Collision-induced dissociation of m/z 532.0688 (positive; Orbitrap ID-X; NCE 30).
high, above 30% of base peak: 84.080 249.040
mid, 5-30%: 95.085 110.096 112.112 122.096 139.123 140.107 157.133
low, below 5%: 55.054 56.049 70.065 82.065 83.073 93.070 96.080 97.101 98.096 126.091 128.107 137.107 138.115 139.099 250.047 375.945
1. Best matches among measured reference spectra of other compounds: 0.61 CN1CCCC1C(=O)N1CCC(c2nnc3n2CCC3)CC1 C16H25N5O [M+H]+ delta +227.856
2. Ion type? [M+H]+
3. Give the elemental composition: C21H21F3IN3O2
4. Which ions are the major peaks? 249.040 C13H6F3NO+, 140.107 C8H14NO+, 84.080 C5H10N+
5. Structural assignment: O=C(c1ccc(F)c(F)c1Nc1ccc(I)cc1F)N1CC(O)(C2CCCCN2)C1
6. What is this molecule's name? Cobimetinib
